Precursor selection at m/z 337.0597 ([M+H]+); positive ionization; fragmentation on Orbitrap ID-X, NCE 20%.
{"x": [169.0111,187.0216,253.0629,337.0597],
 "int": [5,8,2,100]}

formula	C16H9ClN6O
